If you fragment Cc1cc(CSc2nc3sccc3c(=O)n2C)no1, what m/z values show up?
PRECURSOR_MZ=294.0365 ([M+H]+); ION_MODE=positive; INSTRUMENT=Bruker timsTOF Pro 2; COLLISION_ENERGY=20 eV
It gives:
strong (>30%): 138.001 165.012 [C7H5N2OS+] 294.037 [C12H12N3O2S2+]
medium (5-30%): 96.045 [C5H6NO+] 252.027 [C10H10N3OS2+] 261.057
weak (<5%): 167.008 199.000 [C7H7N2OS2+] 211.000 [C8H7N2OS2+] 232.055
CCS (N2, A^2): 158.9
